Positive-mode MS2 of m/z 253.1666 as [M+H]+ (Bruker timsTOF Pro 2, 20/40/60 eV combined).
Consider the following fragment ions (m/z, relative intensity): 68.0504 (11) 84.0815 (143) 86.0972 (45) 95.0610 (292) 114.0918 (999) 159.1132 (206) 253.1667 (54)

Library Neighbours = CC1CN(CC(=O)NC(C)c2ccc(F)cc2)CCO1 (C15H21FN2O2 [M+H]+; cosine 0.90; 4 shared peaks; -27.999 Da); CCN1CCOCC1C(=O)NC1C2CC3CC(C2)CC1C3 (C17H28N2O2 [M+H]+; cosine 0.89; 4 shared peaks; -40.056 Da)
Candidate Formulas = C9H21FN4O3 (-1.8 ppm), C12H20N4O2 (+2.8 ppm), C10H25N2O3P (-3.8 ppm), C11H25ClN2O2 (-4.5 ppm), C11H24O6 (+8.1 ppm); 6 CHNOPSFCl formulas within 10 ppm
Formula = C12H20N4O2
Smiles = CCN1CCOCC1C(=O)NCc1c[nH]nc1C
